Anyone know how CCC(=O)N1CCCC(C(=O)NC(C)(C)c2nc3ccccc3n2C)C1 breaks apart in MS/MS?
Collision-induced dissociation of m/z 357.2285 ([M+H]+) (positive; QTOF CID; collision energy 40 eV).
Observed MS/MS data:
strong (>30%): 173.1080 [C11H13N2+]
medium (5-30%): 112.0766 [C6H10NO+] 133.0767 [C8H9N2+]
weak (<5%): 84.0815 [C5H10N+] 140.1075 [C8H14NO+] 168.1026 [C9H14NO2+]
